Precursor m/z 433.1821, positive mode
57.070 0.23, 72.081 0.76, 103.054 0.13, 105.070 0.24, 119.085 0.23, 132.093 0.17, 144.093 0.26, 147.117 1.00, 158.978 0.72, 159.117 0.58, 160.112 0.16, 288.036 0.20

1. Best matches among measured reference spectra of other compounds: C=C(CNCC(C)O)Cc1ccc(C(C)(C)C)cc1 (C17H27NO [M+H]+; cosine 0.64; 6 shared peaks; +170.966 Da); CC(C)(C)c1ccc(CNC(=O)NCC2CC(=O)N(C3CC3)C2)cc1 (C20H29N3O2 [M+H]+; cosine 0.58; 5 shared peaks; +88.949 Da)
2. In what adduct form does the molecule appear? [M+H]+
3. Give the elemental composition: C22H29ClN4OS
4. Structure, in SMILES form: CSc1ncc(Cl)c(C(=O)NCC(c2ccc(C(C)(C)C)cc2)N2CCCC2)n1
5. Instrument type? Orbitrap ID-X
6. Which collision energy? NCE 60%
